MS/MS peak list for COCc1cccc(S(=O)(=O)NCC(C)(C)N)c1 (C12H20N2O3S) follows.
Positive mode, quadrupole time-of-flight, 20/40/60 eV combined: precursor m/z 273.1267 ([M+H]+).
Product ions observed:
256.1006 | 0.43 [C12H18NO3S+]
224.0743 | 0.12 [C11H14NO2S+]
185.0268 | 0.27 [C8H9O3S+]
121.0651 | 0.39 [C8H9O+]
91.0546 | 0.12 [C7H7+]
89.0390 | 1.00 [C7H5+]
77.0391 | 0.06 [C6H5+]
Ion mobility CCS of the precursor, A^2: 167.4
